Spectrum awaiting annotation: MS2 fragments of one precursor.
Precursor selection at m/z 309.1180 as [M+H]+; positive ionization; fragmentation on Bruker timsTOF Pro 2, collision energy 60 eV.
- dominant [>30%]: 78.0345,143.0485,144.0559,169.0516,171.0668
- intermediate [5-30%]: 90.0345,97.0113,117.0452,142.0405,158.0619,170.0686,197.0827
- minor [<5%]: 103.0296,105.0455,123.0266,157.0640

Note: [M+H]+ assumed; M = 309.1180 - 1.0073 = 308.1107 Da.
Within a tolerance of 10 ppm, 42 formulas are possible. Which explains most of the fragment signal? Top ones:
C14H17FN4OS 0.0 ppm, 93%
C17H16N4S +3.8 ppm, 93%
C14H14F2N4O2 +7.3 ppm, 90%
C14H12N8O -8.7 ppm, 89%
Coverage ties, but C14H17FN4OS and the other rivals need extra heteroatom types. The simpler C17H16N4S is right (+3.8 ppm; RDBE 12).
Key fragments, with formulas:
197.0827 C11H9N4+, loss of C6H8S
171.0668 C9H7N4+, loss of C8H10S
169.0516 C9H5N4+, loss of C8H12S
144.0559 C8H6N3+, loss of C9H11NS
143.0485 C8H5N3+, loss of C9H12NS
142.0405 C8H4N3+, loss of C9H13NS
123.0266 C7H7S+, loss of C10H10N4
117.0452 C7H5N2+, loss of C10H12N2S
97.0113 C5H5S+, loss of C12H12N4
Formula C17H16N4S - structure N#Cc1c(N2CCC(c3ccsc3)CC2)nc2ccccn12.
